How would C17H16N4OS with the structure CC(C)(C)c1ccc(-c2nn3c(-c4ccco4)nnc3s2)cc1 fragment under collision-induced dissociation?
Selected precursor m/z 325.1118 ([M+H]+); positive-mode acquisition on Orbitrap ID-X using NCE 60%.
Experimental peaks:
ABUNDANT (>30%): 91.0542 94.0287 129.0699 133.0761 158.0839 159.0918. LESS ABUNDANT (5-30%): 106.0651 173.1077.
